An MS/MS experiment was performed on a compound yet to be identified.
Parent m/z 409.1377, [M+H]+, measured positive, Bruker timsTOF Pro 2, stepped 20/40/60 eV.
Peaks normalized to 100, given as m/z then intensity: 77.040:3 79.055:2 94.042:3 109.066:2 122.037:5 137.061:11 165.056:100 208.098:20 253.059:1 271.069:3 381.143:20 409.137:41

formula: C20H19F3N2O4
smiles: COc1ccc(C(=O)N2CCNC(=O)C2c2ccc(C(F)(F)F)cc2)cc1OC
